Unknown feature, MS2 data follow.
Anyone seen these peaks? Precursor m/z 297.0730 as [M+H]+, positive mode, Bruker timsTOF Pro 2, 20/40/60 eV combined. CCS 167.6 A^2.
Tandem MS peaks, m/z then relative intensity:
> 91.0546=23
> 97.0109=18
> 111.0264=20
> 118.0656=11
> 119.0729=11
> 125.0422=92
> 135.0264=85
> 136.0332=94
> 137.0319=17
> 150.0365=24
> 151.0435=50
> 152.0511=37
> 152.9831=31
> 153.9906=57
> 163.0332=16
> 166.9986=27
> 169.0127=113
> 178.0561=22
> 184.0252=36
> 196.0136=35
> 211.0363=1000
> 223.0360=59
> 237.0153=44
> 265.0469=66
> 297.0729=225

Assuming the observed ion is [M+H]+, M is 297.0730 - 1.0073 = 296.0657 Da.
The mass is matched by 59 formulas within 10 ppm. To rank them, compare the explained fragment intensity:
C13H16N2O2S2 +1.4 ppm, 83%
C9H12F3N4O2P +2.5 ppm, 83%
C11H18FO4PS +3.3 ppm, 79%
Tie-break: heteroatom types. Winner C13H16N2O2S2 (+1.4 ppm, RDBE 7); runner-up C9H12F3N4O2P needs more element kinds.
Peak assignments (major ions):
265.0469 C12H13N2OS2+, loss of methanol (CH4O)
237.0153 C10H9N2OS2+, loss of C3H8O
223.0360 C10H11N2S2+, loss of C3H6O2
211.0363 C9H11N2S2+, loss of C4H6O2
196.0136 C8H8N2S2+, loss of C5H9O2
Proposed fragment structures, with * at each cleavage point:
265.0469 *CCC(=O)Nc1nc(-c2ccc(C)s2)c(C)s1
237.0153 *C(=O)Nc1nc(-c2ccc(C)s2)c(C)s1
211.0363 *Nc1nc(-c2ccc(C)s2)c(C)s1
These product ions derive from COCCC(=O)Nc1nc(-c2ccc(C)s2)c(C)s1, molecular formula C13H16N2O2S2.
